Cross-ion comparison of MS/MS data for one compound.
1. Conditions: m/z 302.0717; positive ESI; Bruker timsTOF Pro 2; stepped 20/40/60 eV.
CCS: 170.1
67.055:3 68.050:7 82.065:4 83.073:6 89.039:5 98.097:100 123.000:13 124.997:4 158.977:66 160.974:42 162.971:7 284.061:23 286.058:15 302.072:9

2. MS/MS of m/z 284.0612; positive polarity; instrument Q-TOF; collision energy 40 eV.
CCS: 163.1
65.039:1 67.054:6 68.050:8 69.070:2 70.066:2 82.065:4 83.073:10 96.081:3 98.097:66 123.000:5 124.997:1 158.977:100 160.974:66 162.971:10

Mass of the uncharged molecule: 301.0644 from 302.0717 as [M+H]+, 301.0645 from 284.0612 as [M+H-H2O]+.
Question: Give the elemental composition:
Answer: C14H17Cl2NO2
Question: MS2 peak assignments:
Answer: from the [M+H-H2O]+ precursor, 158.977 C7H5Cl2+, 98.097 C6H12N+, 83.073 C5H9N+, 68.050 C4H6N+, 67.054 C5H7+
Question: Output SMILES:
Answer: O=C(Cc1ccc(Cl)c(Cl)c1)N(C)CC(O)C1CC1
